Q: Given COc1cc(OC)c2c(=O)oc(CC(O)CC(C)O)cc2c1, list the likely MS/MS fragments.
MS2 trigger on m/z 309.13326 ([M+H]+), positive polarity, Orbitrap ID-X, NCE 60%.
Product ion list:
mz        rel_int   ion
45.03342  0.06      C2H5O+
119.04919 0.04
145.06496 0.05      C10H9O+
149.05991 1.00      C9H9O2+
151.07565 0.05
161.06006 0.05      C10H9O2+
162.06778 0.06      C10H10O2+
163.07576 0.24      C10H11O2+
169.06529 0.06
175.07600 0.06      C11H11O2+
177.05521 0.12      C10H9O3+
181.06545 0.04
187.07582 0.05      C12H11O2+
188.08375 0.05      C12H12O2+
191.07082 0.21      C11H11O3+
197.06039 0.09      C13H9O2+
203.07104 0.07      C12H11O3+
205.05023 0.18      C11H9O4+
215.07144 0.04      C13H11O3+
